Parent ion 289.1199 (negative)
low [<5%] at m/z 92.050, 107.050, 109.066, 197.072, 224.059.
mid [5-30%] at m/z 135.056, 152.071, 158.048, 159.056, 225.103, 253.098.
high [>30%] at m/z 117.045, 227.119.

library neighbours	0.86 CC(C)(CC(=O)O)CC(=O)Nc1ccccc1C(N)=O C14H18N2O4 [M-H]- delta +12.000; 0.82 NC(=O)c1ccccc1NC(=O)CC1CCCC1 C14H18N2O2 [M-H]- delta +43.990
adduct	[M-H]-
candidate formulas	C7H20ClFN6O3 (+0.8 ppm), C15H18N2O4 (+1.8 ppm), C9H19N6O3P (+5.3 ppm), C9H20F2N2O6 (-6.1 ppm), C15H21ClF2O (+7.8 ppm); 28 CHNOPSFCl formulas within 10 ppm
formula	C15H18N2O4
fragments	227.119 C14H15N2O-; 225.103 C14H13N2O-; 152.071 C8H10NO2-; 135.056 C7H7N2O-; 117.045 C7H5N2-
smiles	NC(=O)c1ccccc1NC(=O)CC1(C(=O)O)CCCC1
instrument	Bruker timsTOF Pro 2
collision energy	40 eV
ccs	166.8
